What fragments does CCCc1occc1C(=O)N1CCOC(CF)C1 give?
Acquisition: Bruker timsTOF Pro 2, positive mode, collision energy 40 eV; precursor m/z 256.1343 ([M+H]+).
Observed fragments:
abundant, over 30%	91.055 [C7H7+],109.029 [C6H5O2+],137.060 [C8H9O2+]
less abundant, 5 to 30%	77.039 [C6H5+],79.055 [C6H7+],81.034 [C5H5O+],81.070 [C6H9+],95.050 [C6H7O+],108.021 [C6H4O2+],109.065 [C7H9O+],119.049 [C8H7O+]
low abundance, up to 5%	80.026 [C5H4O+],94.042 [C6H6O+],107.049 [C7H7O+]
CCS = 154.5
